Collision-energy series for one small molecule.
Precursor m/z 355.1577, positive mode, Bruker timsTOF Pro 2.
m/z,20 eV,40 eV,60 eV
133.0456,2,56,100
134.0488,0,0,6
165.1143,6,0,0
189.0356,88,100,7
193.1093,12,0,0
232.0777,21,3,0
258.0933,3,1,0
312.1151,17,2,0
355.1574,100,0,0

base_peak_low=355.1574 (C19H20FN4O2+); base_peak_high=133.0456 (C9H6F+)
1. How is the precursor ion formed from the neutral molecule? [M+H]+
2. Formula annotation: C19H19FN4O2
3. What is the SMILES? Cn1cc(N2CCN(C(=O)c3ccc(-c4ccccc4F)o3)CC2)cn1
